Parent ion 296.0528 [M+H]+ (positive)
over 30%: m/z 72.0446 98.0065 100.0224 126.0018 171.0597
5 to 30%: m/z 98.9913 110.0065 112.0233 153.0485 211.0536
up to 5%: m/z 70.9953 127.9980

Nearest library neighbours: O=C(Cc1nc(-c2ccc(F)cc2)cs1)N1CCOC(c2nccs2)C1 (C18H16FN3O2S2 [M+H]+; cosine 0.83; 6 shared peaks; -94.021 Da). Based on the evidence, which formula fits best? C12H13N3O2S2. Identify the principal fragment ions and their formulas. 211.0536 C9H11N2O2S+; 171.0597 C7H11N2OS+; 153.0485 C7H9N2S+; 126.0018 C5H4NOS+; 100.0224 C4H6NS+; 98.9913 C4H3OS+; 98.0065 C4H4NS+; 72.0446 C3H6NO+. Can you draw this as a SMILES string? s1ccnc1C1CN(C(=O)Cc2cncs2)CCO1. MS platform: Bruker timsTOF Pro 2. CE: 40 eV. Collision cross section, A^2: 163.9.
